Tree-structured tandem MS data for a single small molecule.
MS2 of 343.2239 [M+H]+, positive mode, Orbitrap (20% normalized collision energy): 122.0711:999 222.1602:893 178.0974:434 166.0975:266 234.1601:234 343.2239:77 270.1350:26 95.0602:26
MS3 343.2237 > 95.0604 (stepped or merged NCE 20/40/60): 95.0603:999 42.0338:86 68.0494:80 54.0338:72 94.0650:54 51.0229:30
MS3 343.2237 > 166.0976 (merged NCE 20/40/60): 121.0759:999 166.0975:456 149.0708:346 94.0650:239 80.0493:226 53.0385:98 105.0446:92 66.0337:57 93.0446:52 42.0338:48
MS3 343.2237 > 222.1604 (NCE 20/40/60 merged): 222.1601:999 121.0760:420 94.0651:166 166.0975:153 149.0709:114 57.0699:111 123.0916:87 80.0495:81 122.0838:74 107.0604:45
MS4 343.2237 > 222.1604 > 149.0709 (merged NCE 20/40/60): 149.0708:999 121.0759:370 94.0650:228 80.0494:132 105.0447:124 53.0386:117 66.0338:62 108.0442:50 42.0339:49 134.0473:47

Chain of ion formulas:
C18H27N6O+ -(C13H20N4O)-> C5H7N2+
C18H27N6O+ -(C10H15N3)-> C8H12N3O+
C18H27N6O+ -(C6H7N3)-> C12H20N3O+ -(C4H11N)-> C8H9N2O+
formula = C18H26N6O
smiles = Cc1cnc(NCC2CC(=O)N(C(C)(C)C)C2c2cnn(C)c2)nc1
